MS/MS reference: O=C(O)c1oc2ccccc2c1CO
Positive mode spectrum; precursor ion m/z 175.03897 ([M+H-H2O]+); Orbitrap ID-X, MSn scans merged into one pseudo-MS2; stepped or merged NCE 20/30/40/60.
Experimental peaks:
43.01770 | 45; 51.02292 | 215; 63.02290 | 32; 65.03843 | 425; 77.03843 | 201; 91.05404 | 999; 95.04889 | 305; 103.05403 | 531; 119.04889 | 98; 121.02828 | 30; 131.04874 | 44; 147.04388 | 760; 175.03896 | 973
